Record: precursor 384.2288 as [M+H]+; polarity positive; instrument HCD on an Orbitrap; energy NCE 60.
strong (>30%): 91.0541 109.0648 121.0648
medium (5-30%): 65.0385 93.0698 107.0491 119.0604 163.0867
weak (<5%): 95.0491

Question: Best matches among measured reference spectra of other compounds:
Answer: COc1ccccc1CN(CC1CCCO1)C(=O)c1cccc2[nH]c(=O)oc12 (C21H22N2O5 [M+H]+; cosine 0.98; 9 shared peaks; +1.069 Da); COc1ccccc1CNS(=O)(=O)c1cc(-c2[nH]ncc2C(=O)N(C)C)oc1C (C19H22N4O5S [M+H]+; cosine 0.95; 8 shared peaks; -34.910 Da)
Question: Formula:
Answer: C22H29N3O3
Question: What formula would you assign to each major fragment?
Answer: 163.0867 C9H11N2O+, 121.0648 C8H9O+, 119.0604 C7H7N2+, 109.0648 C7H9O+, 107.0491 C7H7O+, 93.0698 C7H9+, 91.0541 C7H7+, 65.0385 C5H5+
Question: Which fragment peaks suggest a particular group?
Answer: 91.0541 = benzyl/tropylium
Question: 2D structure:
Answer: COc1ccccc1CN(CC1CCCO1)C(=O)c1c2c(nn1C)CCCC2
